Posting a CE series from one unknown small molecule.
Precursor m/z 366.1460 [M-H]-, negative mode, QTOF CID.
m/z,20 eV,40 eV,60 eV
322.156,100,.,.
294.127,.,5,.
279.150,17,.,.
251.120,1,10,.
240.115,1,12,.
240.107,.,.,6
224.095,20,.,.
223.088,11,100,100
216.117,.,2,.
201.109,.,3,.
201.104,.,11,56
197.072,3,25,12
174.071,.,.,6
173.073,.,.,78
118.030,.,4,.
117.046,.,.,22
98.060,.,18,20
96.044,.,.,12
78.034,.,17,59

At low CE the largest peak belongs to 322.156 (C19H20N3O2-); by high CE, 223.088 (C14H11N2O-) is largest.
{"fragments": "322.156 C19H20N3O2-, 240.115 C14H14N3O-, 223.088 C14H11N2O-, 201.104 C12H13N2O-, 197.072 C12H9N2O-, 173.073 C10H9N2O-, 98.060 C5H8NO-, 96.044 C5H6NO-", "formula": "C20H21N3O4", "smiles": "CC(NC(=O)C1(C(=O)O)CCC1)c1ccc(NC(=O)c2ccncc2)cc1"}
